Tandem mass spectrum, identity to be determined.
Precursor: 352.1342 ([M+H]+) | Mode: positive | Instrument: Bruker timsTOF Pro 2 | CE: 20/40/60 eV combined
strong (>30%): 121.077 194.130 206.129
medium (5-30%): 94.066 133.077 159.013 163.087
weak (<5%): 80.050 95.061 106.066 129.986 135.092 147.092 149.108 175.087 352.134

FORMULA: C16H19ClFN5O
NAME: (5R,6S)-5-{[(5-chloro-3-fluoropyridin-2-yl)amino]methyl}-1-methyl-6-(1-methyl-1H-pyrazol-4-yl)piperidin-2-one
SMILES: CN1C(=O)CCC(CNc2ncc(Cl)cc2F)C1c1cnn(C)c1
